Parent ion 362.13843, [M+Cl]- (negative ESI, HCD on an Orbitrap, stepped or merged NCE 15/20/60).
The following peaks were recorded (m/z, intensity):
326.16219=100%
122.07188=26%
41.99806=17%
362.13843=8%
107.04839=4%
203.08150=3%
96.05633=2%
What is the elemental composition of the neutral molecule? C17H21N5O2
Assigned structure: CCc1nc(C(C)NC(=O)c2ccc3c(c2)CCN3C(C)=O)n[nH]1
Name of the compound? 1-acetyl-N-[1-(5-ethyl-1H-1,2,4-triazol-3-yl)ethyl]-2,3-dihydro-1H-indole-5-carboxamide
